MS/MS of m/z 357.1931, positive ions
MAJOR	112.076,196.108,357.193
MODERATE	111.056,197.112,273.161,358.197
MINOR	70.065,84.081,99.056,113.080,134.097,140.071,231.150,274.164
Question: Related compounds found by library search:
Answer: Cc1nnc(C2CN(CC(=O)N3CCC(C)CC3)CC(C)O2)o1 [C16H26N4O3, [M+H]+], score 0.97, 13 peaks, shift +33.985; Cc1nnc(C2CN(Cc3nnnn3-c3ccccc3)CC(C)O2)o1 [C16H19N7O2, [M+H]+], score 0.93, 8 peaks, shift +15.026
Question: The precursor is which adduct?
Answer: [M+H]+
Question: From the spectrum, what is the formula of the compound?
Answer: C19H24N4O3
Question: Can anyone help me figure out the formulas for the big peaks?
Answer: 196.108 C9H14N3O2+; 112.076 C6H10NO+; 111.056 C5H7N2O+
Question: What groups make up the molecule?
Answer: amide; tertiary amine; benzene ring; morpholine
Question: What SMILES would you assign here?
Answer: Cc1nnc(C2CN(CC(=O)N3CCc4ccccc4C3)CC(C)O2)o1
Question: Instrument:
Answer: Bruker timsTOF Pro 2
Question: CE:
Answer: 20/40/60 eV combined
Question: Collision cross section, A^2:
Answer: 187.7
